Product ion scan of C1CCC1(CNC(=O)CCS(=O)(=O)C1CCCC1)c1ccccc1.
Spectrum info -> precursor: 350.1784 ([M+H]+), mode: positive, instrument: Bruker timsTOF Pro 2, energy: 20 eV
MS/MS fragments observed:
ABUNDANT (over 30%)	216.139 / 350.179
LESS ABUNDANT (5 to 30%)	91.055 / 120.996 / 145.102 / 162.128 / 189.059 / 264.106 / 282.117
LOW ABUNDANCE (up to 5%)	206.085
